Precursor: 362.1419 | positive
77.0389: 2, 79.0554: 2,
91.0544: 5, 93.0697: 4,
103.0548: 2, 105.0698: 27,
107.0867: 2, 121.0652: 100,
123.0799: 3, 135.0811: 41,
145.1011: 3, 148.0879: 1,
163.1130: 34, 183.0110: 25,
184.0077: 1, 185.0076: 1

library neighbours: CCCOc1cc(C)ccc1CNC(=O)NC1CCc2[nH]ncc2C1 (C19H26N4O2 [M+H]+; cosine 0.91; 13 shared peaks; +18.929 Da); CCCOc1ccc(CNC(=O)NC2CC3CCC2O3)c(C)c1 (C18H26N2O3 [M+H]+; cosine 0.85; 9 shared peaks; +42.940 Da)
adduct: [M+H]+
candidate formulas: C19H23NO4S (-0.4 ppm), C12H17F6N5O (+2.5 ppm), C18H21FN3O2P (-2.5 ppm), C15H22F2N3O3P (-5.7 ppm), C14H21ClFN5O3 (+8.1 ppm); 79 CHNOPSFCl formulas within 10 ppm
formula: C19H23NO4S
fragments: 183.0110 C8H7O3S+, 163.1130 C11H15O+, 135.0811 C9H11O+, 121.0652 C8H9O+, 105.0698 C8H9+
name: 2-methanesulfonyl-N-[(2-methyl-4-propoxyphenyl)methyl]benzamide
smiles: CCCOc1ccc(CNC(=O)c2ccccc2S(C)(=O)=O)c(C)c1
instrument: Bruker timsTOF Pro 2
collision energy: 40 eV
ccs: 182.2
